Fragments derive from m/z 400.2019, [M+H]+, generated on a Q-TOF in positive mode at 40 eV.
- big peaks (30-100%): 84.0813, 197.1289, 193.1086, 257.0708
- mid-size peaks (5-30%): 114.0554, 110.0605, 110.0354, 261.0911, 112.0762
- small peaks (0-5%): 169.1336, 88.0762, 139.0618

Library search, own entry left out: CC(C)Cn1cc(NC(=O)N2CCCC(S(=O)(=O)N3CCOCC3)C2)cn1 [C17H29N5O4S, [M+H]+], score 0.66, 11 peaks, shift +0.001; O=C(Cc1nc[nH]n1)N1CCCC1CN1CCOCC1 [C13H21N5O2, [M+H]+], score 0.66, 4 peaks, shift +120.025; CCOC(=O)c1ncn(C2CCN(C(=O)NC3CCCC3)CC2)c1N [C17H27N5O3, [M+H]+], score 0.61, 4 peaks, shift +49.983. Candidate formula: C17H29N5O4S. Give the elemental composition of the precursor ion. C17H30N5O4S+. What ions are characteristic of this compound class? 84.0813 = tetrahydropyridinium (piperidine type). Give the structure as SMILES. CC(C)(C)n1cc(NC(=O)N2CCCC(S(=O)(=O)N3CCOCC3)C2)cn1.
